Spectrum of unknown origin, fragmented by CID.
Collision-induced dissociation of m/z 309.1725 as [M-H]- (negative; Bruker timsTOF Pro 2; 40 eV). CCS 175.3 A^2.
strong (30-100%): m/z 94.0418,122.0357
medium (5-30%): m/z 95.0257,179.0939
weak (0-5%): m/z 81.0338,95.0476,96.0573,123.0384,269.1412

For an [M-H]- ion, the uncharged species has mass 309.1725 + 1.0073 = 310.1798 Da.
23 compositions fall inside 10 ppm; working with C18H22N4O (+1.3 ppm; RDBE 10).
Annotated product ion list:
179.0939 C8H11N4O-, loss of C10H10
122.0357 C5H4N3O-, loss of C13H17N
94.0418 C4H4N3-, loss of C14H17NO
Structure: C1CC1N(C(=O)CCc1nnc[nH]1)C1CCCc2ccccc21 (C18H22N4O).
